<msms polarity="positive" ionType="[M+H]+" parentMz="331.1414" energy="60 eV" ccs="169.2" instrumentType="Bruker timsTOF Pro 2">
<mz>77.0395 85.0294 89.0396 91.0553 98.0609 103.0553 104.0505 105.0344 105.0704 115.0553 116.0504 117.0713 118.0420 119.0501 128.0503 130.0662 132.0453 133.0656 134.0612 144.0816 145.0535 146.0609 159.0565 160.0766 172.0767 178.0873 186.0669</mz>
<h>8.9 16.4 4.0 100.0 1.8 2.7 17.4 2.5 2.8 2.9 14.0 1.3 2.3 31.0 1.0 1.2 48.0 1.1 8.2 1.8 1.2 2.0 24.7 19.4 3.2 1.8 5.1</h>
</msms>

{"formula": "C16H18N4O4", "smiles": "O=C(O)CC1CN(C(=O)c2ccccc2Cn2cncn2)CCO1"}
